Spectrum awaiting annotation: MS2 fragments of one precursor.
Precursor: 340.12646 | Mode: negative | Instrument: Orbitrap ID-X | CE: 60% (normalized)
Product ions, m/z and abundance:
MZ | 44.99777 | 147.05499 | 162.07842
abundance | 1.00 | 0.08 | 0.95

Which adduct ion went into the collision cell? [M+HCOO]-. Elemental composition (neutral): C12H17N5O4. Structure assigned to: N6,N6-Dimethyladenosine. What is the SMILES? CN(C)c1ncnc2c1ncn2C1OC(CO)C(O)C1O.
